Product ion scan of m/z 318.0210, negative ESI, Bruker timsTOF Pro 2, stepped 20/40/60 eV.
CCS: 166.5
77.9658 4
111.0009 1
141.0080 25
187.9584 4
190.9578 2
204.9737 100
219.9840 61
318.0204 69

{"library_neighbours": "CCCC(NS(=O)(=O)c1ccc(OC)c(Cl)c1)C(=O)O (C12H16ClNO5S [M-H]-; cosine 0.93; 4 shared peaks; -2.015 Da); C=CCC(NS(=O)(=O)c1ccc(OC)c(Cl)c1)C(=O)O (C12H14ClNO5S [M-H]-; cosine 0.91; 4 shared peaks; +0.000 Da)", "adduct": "[M-H]-", "formula": "C12H14ClNO5S", "precursor_ion": "C12H13ClNO5S-", "fragments": "219.9840 C7H7ClNO3S-; 204.9737 C7H6ClO3S-; 77.9658 NO2S-", "groups": "carboxylic acid; methoxy; sulfonamide; benzene ring; aryl chloride", "smiles": "C=CCC(NS(=O)(=O)c1ccc(Cl)cc1OC)C(=O)O", "name": "2-(4-chloro-2-methoxybenzenesulfonamido)pent-4-enoic acid"}
